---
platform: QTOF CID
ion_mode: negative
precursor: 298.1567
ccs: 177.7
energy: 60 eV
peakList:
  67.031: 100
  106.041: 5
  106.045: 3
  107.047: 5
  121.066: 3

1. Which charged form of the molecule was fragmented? [M-H]-
2. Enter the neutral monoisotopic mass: 299.1634
3. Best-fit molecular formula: C17H21N3O2
4. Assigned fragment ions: 67.031 C3H3N2-
5. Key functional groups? amide, phenol, benzene ring, piperidine, imidazole
6. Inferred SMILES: C(=O)(c1ccc(CC)cc1O)N1CCC(n2ccnc2)CC1
